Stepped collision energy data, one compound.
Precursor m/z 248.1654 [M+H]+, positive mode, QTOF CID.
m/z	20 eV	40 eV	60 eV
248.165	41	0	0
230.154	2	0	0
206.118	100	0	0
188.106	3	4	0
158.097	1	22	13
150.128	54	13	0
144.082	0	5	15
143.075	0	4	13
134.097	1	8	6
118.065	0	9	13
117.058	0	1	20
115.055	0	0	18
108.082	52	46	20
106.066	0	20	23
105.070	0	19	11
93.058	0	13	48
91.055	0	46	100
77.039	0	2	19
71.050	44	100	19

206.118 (C12H16NO2+) rules the low-energy spectrum, and 91.055 (C7H7+) rules the high-energy one.
1. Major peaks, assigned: 206.118 C12H16NO2+; 158.097 C11H12N+; 150.128 C10H16N+; 144.082 C10H10N+; 143.075 C10H9N+; 118.065 C8H8N+; 117.058 C8H7N+; 115.055 C9H7+
2. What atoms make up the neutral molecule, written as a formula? C15H21NO2
3. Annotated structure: Cc1cccc(C(C)C)c1NC(=O)C1CCCO1
